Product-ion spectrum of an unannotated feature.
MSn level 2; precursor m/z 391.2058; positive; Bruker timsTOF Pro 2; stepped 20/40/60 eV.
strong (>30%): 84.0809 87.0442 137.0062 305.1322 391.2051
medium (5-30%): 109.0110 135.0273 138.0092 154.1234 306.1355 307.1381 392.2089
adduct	[M+H]+
formula	C21H30N2O3S
smiles	CC(C)C(=O)N1CCC(NC(=O)c2ccccc2SCC2CCCO2)CC1
